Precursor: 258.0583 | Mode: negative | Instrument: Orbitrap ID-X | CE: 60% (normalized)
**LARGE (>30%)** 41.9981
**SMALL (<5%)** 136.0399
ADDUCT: [M-H]-
NEUTRAL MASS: 259.0656
CANDIDATE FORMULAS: C11H11F2NO4 (-0.1 ppm), C6H12ClF2N5O2 (+3.2 ppm), C11H15Cl2N3 (+4.9 ppm); 14 CHNOPSFCl formulas within 5 ppm
FORMULA: C11H11F2NO4
PRECURSOR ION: C11H10F2NO4-
FRAGMENTS: 41.9981 CNO-
SMILES: O=C(O)CCNC(=O)c1cccc(OC(F)F)c1
